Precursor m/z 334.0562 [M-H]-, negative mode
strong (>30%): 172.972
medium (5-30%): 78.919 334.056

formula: C15H18BrN3O
diagnostic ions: 78.919 = bromide
groups: amide, benzene ring, pyrazole, aryl bromide
smiles: Cc1nn(C(C)CC(=O)Nc2ccccc2)c(C)c1Br
instrument: Bruker timsTOF Pro 2
collision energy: 20/40/60 eV combined
ccs: 177.0
